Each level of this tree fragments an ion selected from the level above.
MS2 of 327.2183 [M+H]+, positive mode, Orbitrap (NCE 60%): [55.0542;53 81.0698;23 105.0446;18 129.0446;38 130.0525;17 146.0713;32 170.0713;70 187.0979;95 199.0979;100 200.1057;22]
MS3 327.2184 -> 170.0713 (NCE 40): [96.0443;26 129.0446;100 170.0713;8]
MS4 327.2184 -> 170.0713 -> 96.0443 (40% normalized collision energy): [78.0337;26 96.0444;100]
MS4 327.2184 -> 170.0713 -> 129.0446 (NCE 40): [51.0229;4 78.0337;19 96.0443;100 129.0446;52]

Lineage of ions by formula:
C19H27N4O+ -(C9H19NO)-> C10H8N3+ -(C2H3N)-> C8H5N2+
- State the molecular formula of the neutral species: C19H26N4O
- Annotation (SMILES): c1ccc(-c2cc(NCCC3CC(C)OC(C)C3)nc(C)n2)nc1
